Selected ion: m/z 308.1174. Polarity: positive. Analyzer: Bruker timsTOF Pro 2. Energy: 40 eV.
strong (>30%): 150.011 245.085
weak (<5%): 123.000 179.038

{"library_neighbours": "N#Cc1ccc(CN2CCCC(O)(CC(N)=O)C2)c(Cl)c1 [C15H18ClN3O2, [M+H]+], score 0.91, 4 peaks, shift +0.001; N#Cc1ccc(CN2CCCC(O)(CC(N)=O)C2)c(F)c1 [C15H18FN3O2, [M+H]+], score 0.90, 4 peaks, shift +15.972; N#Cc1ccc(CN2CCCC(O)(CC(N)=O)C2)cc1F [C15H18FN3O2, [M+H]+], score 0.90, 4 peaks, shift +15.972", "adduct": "[M+H]+", "neutral_mass": "307.1088", "formula": "C15H18ClN3O2", "fragments": "245.085 C14H14ClN2+, 150.011 C8H5ClN+", "smiles": "N#Cc1cc(Cl)ccc1CN1CCCC(O)(CC(N)=O)C1"}
